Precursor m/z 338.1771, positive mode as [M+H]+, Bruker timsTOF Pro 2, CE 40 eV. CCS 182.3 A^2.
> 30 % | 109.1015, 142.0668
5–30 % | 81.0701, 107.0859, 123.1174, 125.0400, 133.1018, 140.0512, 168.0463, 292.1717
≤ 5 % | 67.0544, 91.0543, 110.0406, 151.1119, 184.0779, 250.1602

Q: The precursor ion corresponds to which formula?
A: C18H25FNO4+
Q: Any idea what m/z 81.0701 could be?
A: C6H9+
Q: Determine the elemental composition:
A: C18H24FNO4
Q: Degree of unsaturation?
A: 7
Q: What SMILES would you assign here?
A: COc1cc(F)cc(NC(=O)C(C)(CC(=O)O)C2CCCCC2)c1
